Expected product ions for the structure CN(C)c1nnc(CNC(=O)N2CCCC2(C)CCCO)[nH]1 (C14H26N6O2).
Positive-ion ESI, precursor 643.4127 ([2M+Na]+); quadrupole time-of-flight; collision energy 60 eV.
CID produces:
strong (>30%): 190.0696 [C6H9N5NaO+] 333.2010 [C14H26N6NaO2+]
medium (5-30%): 188.0934 [C9H10N5+]
weak (<5%): 135.0818 [C9H11O+] 197.1270 [C8H18N2NaO2+]
Collision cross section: 245.6
